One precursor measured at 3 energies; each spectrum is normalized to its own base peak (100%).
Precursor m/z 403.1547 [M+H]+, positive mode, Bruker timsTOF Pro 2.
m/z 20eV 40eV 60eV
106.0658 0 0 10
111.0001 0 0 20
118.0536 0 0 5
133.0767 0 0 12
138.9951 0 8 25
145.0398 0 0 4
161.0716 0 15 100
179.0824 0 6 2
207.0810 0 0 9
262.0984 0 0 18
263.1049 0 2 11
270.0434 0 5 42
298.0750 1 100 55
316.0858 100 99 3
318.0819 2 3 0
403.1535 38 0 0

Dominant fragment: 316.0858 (C16H15ClN3O2+) at low energy, 161.0716 (C9H9N2O+) at high energy.
{"fragments": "316.0858 C16H15ClN3O2+; 298.0750 C16H13ClN3O+; 270.0434 C14H9ClN3O+; 161.0716 C9H9N2O+; 138.9951 C7H4ClO+; 133.0767 C8H9N2+; 111.0001 C6H4Cl+", "formula": "C20H23ClN4O3", "name": "3-chloro-N-{[3-(morpholine-4-carbonyl)-4H,5H,6H,7H-pyrazolo[1,5-a]pyridin-5-yl]methyl}benzamide", "smiles": "O=C(NCC1CCn2ncc(C(=O)N3CCOCC3)c2C1)c1cccc(Cl)c1"}
